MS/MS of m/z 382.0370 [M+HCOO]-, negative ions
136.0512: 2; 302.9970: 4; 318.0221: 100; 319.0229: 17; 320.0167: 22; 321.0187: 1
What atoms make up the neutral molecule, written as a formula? C15H13Cl2N3O2
What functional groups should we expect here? amide, alcohol, benzene ring, aryl chloride
Canonical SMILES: CN(C(=O)c1ccnnc1)C1c2cc(Cl)cc(Cl)c2CC1O
Instrument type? Bruker timsTOF Pro 2
Collision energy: 20 eV
Collision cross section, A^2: 184.1
